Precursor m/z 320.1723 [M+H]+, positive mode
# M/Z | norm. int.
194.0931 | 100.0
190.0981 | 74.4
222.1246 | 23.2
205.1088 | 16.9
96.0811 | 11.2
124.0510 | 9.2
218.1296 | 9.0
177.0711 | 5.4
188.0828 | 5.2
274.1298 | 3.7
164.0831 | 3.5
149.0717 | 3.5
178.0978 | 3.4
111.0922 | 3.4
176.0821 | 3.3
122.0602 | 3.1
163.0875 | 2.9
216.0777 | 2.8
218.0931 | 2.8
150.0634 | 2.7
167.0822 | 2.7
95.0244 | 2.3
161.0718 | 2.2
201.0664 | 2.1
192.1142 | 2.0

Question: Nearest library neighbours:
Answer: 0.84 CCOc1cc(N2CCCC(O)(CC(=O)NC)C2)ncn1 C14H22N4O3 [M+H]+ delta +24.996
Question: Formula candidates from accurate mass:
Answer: C12H22FN5O4 (-1.8 ppm), C15H21N5O3 (+1.8 ppm), C11H25F3N3O2P (+4.3 ppm), C13H18FN9 (-5.9 ppm), C14H25NO7 (+6.0 ppm); 20 CHNOPSFCl formulas within 10 ppm
Question: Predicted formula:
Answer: C15H21N5O3
Question: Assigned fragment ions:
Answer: 222.1246 C11H16N3O2+; 194.0931 C9H12N3O2+; 190.0981 C10H12N3O+; 124.0510 C5H6N3O+; 96.0811 C6H10N+
Question: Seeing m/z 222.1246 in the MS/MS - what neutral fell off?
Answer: C4H6N2O
Question: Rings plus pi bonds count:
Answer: 8
Question: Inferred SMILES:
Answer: CCOc1cc(N2CCCC(O)(Cc3nc(C)no3)C2)ncn1
Question: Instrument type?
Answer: Bruker timsTOF Pro 2
Question: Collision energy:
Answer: 40 eV
Question: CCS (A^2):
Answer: 173.2
